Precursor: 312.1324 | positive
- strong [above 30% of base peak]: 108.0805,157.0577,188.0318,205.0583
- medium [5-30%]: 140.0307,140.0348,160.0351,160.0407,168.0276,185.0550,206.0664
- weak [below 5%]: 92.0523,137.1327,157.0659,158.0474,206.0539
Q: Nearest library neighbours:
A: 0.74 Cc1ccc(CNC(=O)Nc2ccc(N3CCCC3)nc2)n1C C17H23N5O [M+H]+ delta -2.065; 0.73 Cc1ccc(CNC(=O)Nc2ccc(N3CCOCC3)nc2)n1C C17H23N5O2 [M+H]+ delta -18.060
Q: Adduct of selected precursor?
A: [M+H]+
Q: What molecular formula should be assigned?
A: C15H16F3N3O
Q: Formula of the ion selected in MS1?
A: C15H17F3N3O+
Q: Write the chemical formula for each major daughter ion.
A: 205.0583 C8H8F3N2O+, 188.0318 C8H5F3NO+, 160.0351 C7H5F3N+, 157.0577 C7H7F2N2+, 140.0307 C7H4F2N+, 108.0805 C7H10N+
Q: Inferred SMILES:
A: Cc1nc(C(F)(F)F)ccc1C(=O)NCc1ccc(C)n1C
Q: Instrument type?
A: Bruker timsTOF Pro 2
Q: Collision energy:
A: stepped 20/40/60 eV
Q: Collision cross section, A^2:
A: 170.2
